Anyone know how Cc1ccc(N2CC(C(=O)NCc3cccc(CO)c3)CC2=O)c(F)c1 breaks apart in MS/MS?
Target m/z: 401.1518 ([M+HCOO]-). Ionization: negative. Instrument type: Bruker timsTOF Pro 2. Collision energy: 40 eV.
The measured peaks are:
[218.0825,100]
[98.0249,31]
[188.0712,16]
[190.0882,6]
[200.0724,5]
[134.0622,4]
[216.0664,3]
[160.0753,3]
